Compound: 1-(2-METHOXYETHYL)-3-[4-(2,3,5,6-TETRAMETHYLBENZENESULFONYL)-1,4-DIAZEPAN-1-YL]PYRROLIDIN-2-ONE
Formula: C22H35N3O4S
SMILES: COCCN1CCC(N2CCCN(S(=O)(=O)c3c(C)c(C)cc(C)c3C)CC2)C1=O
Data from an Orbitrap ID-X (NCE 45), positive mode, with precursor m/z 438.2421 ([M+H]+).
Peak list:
323.179:100 99.091:47 88.075:35 70.065:33 58.065:33 185.128:22 199.144:22 171.113:20 143.094:18 158.105:17 173.128:17 83.073:16 84.080:16 184.120:15 153.102:11 133.101:10
